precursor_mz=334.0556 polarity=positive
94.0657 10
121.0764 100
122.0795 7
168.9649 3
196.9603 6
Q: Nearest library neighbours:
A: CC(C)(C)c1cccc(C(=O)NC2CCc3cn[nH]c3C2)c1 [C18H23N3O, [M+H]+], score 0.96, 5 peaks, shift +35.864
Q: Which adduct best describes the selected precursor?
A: [M+H]+
Q: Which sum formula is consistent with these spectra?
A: C15H16BrN3O
Q: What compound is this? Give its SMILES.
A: Cc1cc(Br)cc(C(=O)NC2CCc3cn[nH]c3C2)c1
Q: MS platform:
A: Bruker timsTOF Pro 2
Q: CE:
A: 40 eV
Q: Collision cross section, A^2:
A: 180.1
